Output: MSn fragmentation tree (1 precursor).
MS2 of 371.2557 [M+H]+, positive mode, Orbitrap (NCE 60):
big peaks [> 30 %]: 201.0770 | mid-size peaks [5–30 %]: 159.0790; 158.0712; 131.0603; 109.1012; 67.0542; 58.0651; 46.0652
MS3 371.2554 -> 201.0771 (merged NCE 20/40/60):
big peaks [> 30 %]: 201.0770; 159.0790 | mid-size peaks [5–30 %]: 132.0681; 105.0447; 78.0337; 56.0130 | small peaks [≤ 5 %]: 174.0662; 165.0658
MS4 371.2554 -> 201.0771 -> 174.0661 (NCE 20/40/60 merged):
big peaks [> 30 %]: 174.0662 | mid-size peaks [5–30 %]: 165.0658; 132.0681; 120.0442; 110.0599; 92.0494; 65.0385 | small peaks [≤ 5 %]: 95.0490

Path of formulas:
C20H31N6O+ -(C10H22N2)-> C10H9N4O+ -(CHN)-> C9H8N3O+
Formula	C20H30N6O
Smiles	CN(C)C(CNC(=O)NCc1ccc(-n2ccnc2)nc1)C1CCCCC1
